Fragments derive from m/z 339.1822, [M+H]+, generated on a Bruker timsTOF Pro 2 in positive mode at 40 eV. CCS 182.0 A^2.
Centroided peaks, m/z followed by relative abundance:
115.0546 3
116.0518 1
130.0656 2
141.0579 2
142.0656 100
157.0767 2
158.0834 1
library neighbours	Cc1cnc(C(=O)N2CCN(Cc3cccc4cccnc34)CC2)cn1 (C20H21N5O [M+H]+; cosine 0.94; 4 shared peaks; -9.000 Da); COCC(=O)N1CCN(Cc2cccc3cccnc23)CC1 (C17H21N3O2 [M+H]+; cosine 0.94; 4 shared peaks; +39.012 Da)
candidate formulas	C19H22N4O2 (+1.9 ppm), C18H26O6 (+5.9 ppm), C14H28FN2O4P (-6.4 ppm); 39 CHNOPSFCl formulas within 10 ppm
formula	C19H22N4O2
fragments	142.0656 C10H8N+
smiles	CCn1cc(OC2COCC2NCc2cccc3cccnc23)cn1
